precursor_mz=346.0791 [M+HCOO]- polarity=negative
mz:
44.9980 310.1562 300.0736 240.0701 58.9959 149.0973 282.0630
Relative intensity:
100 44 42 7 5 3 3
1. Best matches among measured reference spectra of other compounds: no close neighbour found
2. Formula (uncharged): C13H19NO3S2
3. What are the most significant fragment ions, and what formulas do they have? 300.0736 C13H18NO3S2-; 240.0701 C11H14NO3S-; 58.9959 C2H3S-
4. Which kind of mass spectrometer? Orbitrap ID-X
5. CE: NCE 20
